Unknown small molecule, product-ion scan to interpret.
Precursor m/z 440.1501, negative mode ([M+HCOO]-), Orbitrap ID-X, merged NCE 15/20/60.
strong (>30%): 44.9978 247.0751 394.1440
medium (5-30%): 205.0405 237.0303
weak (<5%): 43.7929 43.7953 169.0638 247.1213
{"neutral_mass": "395.1513", "precursor_ion": "C22H23ClN5O3-", "fragments": "394.1440 C21H21ClN5O-, 247.0751 C12H12ClN4-", "neutral_losses": "CH2O2 (formic acid from the adduct) to 394.1440", "formula": "C21H22ClN5O", "rdbe": "13", "groups": "urea, benzene ring, aryl chloride", "smiles": "CC(NC(=O)N1CCn2c(Cc3ccccc3Cl)nnc2C1)c1ccccc1"}
